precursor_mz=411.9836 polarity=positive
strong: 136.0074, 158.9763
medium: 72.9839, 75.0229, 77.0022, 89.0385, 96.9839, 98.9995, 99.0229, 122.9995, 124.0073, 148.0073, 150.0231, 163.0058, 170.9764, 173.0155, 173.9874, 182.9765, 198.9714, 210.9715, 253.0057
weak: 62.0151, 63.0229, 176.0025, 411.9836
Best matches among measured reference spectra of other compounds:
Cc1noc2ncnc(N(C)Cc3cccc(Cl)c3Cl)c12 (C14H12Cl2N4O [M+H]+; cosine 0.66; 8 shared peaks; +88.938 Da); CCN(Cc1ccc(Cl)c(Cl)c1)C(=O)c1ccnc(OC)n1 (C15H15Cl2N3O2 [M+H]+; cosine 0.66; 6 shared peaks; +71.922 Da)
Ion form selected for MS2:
[M+H]+
State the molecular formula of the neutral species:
C19H13Cl4NO
Molecular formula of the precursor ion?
C19H14Cl4NO+
For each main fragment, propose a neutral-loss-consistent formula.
210.9715 C10H5Cl2O+; 198.9714 C9H5Cl2O+; 182.9765 C9H5Cl2+; 170.9764 C8H5Cl2+; 136.0074 C8H5Cl+
What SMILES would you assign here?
C1(=O)C(=Cc2ccc(Cl)c(Cl)c2)CNCC1=Cc1ccc(Cl)c(Cl)c1
Instrument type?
Orbitrap ID-X, MSn scans merged into one pseudo-MS2
CE:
stepped or merged NCE 20/30/40/60
